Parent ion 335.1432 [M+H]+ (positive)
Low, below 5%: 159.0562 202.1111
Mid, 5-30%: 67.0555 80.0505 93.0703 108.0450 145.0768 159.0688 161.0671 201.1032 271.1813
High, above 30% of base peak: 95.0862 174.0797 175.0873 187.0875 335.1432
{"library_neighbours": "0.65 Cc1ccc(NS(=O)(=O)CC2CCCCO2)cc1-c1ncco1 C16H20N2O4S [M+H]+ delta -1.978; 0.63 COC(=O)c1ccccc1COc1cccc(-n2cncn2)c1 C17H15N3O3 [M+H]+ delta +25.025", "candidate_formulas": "C10H22N8OS2 (+0.4 ppm), C9H24ClFN6O2S (+1.6 ppm), C17H22N2O3S (+2.4 ppm), C15H24F2N2S2 (+3.1 ppm), C17H22F4S (-5.7 ppm); 63 CHNOPSFCl formulas within 10 ppm", "formula": "C17H22N2O3S", "smiles": "O=S1(=O)CCC(C(C)Nc2ccc3nc(C4CC4)oc3c2)CC1", "instrument": "Bruker timsTOF Pro 2", "collision_energy": "40 eV", "ccs": "189.3"}
